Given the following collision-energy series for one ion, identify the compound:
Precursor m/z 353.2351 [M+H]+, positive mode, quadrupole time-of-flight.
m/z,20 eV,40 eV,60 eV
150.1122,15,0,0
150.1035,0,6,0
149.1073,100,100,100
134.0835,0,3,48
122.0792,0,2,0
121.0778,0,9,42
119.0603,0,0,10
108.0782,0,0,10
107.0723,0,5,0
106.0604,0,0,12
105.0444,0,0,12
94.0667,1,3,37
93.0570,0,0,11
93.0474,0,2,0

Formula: C21H28N4O
Name: 1-({6-[ethyl(methyl)amino]pyridin-3-yl}methyl)-N-phenylpiperidine-4-carboxamide
Smiles: CCN(C)c1ccc(CN2CCC(C(=O)Nc3ccccc3)CC2)cn1
